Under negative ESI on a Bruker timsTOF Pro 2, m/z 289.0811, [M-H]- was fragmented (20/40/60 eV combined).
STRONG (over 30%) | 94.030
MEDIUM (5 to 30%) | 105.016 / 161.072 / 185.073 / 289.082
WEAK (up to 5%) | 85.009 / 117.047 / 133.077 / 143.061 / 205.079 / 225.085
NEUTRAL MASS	290.0878
PRECURSOR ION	C12H12F3N2O3-
FRAGMENTS	161.072 C9H9N2O-; 105.016 C4H3F2O-; 94.030 C5H4NO-
FORMULA	C12H13F3N2O3
RDBE	6
GROUPS	carboxylic acid; aniline nitrogen; pyridine; morpholine; trifluoromethyl
SMILES	O=C(O)c1cccnc1N1CCOC(CC(F)(F)F)C1
